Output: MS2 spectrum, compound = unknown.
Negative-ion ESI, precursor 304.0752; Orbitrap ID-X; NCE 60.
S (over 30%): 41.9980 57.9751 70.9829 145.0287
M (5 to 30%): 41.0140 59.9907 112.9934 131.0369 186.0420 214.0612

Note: [M-H]- assumed; M = 304.0752 + 1.0073 = 305.0825 Da.
26 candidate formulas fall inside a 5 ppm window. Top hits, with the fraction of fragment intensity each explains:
C9H16ClN7OS -0.3 ppm, 100%
C8H16N7O2PS +0.3 ppm, 100%
C14H15N3O3S -3.1 ppm, 100%
Result: C14H15N3O3S (-3.1 ppm, RDBE 9). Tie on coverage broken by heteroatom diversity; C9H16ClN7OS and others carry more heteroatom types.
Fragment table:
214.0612 C11H8N3O2-, loss of C3H6OS
186.0420 C10H6N2O2-, loss of C4H8NOS
41.9980 CNO-, loss of C13H14N2O2S; cyanate
Solution: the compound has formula C14H15N3O3S and SMILES c1(OC)ccc(Cc2n[nH]c(SCC(C)=O)nc2=O)cc1.
